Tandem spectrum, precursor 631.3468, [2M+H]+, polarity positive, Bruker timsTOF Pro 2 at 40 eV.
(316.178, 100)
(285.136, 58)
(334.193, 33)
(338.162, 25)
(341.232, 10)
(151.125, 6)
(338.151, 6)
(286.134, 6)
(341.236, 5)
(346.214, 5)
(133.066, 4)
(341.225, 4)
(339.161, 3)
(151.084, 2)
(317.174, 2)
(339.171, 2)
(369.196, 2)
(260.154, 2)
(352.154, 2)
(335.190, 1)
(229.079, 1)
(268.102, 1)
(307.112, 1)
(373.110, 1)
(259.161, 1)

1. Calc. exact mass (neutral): 315.1695
2. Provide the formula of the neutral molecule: C16H21N5O2
3. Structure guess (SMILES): C(=O)(NC)Nc1ccc(NC(=O)c2cnn(CC(C)C)c2)cc1
4. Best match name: N-{4-[(methylcarbamoyl)amino]phenyl}-1-(2-methylpropyl)-1H-pyrazole-4-carboxamide
